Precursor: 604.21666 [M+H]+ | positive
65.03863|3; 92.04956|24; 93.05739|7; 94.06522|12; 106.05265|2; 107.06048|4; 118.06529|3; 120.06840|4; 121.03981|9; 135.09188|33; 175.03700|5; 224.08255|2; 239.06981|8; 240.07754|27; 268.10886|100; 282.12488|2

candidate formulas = C32H28F3N5O4 (+0.1 ppm), C37H33NO5S (+2.4 ppm), C23H42NO13PS (-3.4 ppm), C33H35FN3O3PS (-4.5 ppm); 324 CHNOPSFCl formulas within 5 ppm
formula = C32H28F3N5O4
precursor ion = C32H29F3N5O4+
fragments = 175.03700 C8H6F3O+, 135.09188 C8H11N2+, 107.06048 C6H7N2+, 94.06522 C6H8N+, 92.04956 C6H6N+
smiles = CCOc1ccc(-n2c(C(C)N(Cc3cccnc3)C(=O)Cc3ccc(OC(F)(F)F)cc3)nc3ncccc3c2=O)cc1
instrument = Orbitrap ID-X
collision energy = NCE 60
